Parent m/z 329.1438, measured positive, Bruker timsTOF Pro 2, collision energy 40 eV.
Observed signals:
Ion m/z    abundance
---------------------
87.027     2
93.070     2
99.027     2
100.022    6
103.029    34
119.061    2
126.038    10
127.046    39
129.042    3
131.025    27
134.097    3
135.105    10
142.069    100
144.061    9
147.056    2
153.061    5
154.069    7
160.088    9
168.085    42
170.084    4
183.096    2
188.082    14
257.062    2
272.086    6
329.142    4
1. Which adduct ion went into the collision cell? [M+H]+
2. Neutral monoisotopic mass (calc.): 328.1358
3. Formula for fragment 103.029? C6H3N2+
4. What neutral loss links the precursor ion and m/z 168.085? C8H7N3O
5. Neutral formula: C17H20N4OS
6. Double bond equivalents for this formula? 10
7. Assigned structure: Cc1nc(C(C)C)sc1C(C)N(C)C(=O)c1ccc(C#N)cn1
8. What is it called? 5-cyano-N-methyl-N-{1-[4-methyl-2-(propan-2-yl)-1,3-thiazol-5-yl]ethyl}pyridine-2-carboxamide
